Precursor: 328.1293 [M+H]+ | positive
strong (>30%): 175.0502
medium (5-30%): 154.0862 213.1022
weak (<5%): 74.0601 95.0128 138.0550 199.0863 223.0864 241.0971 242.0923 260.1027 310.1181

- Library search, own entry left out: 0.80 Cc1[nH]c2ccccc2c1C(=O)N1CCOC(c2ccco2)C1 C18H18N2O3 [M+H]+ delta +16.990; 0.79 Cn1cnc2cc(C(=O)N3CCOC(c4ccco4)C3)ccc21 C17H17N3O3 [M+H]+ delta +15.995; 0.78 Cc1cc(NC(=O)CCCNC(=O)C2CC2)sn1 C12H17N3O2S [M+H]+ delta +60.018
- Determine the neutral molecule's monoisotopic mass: 327.1219
- Possible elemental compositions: C17H17N3O4 (+0.4 ppm), C10H23ClN5O3P (-2.1 ppm), C13H21F3NO3P (+2.8 ppm), C14H18FN3O5 (-3.1 ppm); 26 CHNOPSFCl formulas within 5 ppm
- What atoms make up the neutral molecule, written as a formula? C17H17N3O4
- 2D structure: Cn1c(=O)[nH]c2ccc(C(=O)N3CCOC(c4ccco4)C3)cc21
- What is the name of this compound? 6-[2-(furan-2-yl)morpholine-4-carbonyl]-1-methyl-2,3-dihydro-1H-1,3-benzodiazol-2-one
- Which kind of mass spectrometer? Orbitrap ID-X
- Energy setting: NCE 30%
